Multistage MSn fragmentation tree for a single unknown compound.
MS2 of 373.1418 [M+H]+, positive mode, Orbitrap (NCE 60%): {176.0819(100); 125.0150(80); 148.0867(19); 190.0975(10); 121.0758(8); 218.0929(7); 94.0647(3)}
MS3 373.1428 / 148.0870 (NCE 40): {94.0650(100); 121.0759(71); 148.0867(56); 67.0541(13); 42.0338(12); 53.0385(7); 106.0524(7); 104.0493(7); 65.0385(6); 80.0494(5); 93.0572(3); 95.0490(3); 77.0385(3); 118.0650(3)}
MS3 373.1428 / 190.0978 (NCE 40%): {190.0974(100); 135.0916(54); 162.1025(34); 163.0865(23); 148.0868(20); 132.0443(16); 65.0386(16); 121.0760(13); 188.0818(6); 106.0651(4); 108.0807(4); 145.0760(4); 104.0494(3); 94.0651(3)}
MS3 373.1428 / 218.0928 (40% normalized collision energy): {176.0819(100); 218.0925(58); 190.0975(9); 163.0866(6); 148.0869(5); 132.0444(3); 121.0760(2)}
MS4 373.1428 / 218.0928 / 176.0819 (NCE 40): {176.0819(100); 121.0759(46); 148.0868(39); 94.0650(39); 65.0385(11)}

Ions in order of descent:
C19H22ClN4O2+, minus C11H12ClNO2 gives C8H10N3+
C19H22ClN4O2+, minus C9H10ClNO gives C10H12N3O+
C19H22ClN4O2+, minus C8H10ClN gives C11H12N3O2+, minus C2H2O gives C9H10N3O+
FORMULA	C19H21ClN4O2
SMILES	c1cc(Cl)ccc1CN(C)C(=O)CCc1c(C)nc2cc(=O)[nH]n2c1C
